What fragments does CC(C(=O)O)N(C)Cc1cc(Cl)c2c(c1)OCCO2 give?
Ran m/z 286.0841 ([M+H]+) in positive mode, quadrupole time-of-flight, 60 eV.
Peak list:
strong (>30%): 157.006 [C7H6ClO2+] 111.000 [C6H4Cl+] 75.024 [C6H3+]
medium (5-30%): 91.055 [C7H7+] 165.011 [C9H6ClO+] 138.995 [C7H4ClO+] 155.027 [C8H8ClO+] 74.016 [C6H2+] 183.020 [C9H8ClO2+] 102.047 [C8H6+] 121.029 [C7H5O2+] 101.039 [C8H5+]
weak (<5%): 84.985
CCS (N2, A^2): 164.2
